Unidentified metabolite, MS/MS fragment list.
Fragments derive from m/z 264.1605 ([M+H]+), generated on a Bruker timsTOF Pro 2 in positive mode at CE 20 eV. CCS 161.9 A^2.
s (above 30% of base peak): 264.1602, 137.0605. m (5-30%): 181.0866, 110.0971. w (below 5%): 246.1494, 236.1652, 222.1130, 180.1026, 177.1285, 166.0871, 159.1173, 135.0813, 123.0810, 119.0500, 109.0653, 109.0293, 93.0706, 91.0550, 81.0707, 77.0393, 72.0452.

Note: [M+H]+ assumed; M = 264.1605 - 1.0073 = 263.1532 Da.
Formula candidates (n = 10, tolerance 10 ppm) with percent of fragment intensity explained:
C8H21N7OS +1.5 ppm, 71%
C15H21NO3 +4.1 ppm, 100%
C13H23F2NS +4.9 ppm, 23%
C10H22ClN5O +7.4 ppm, 89%
C9H22N5O2P +8.0 ppm, 22%
The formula C15H21NO3 best accounts for the observed fragments, at +4.1 ppm and RDBE 6.
Candidate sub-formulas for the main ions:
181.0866 C10H13O3+, loss of C5H9N
137.0605 C8H9O2+, loss of C7H13NO
123.0810 C8H11O+, loss of C7H11NO2
110.0971 C7H12N+, loss of C8H10O3
109.0653 C7H9O+, loss of C8H13NO2
Pieces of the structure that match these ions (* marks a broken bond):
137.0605 *C(=O)c1occc1C(C)C
109.0653 *c1occc1C(C)C
Verdict: C1(C2CC2)CN(C(=O)c2occc2C(C)C)CCO1 (formula C15H21NO3).
